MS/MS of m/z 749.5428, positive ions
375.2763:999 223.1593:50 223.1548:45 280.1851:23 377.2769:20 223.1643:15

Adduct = [2M+H]+
Neutral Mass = 374.2682
Formula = C21H34N4O2
Fragments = 375.2763 C21H35N4O2+; 223.1548 C11H19N4O+
Smiles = Cn1cc(NC(=O)NC2CCOC3(CCCCC3)C2)c(C2CCCCC2)n1
Instrument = Bruker timsTOF Pro 2
Collision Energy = 40 eV
Ccs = 292.3
